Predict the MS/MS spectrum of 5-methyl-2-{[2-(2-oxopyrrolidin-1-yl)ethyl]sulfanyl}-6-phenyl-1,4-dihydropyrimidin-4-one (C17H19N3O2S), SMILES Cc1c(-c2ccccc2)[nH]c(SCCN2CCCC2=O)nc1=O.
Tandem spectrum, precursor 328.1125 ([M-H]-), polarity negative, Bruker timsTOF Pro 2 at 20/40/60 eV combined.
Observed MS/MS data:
# > 30 %
217.0438 [C11H9N2OS-],243.0600 [C13H11N2OS-],328.1123 [C17H18N3O2S-]
# 5–30 %
84.0445 [C4H6NO-]
# ≤ 5 %
185.0720 [C11H9N2O-]
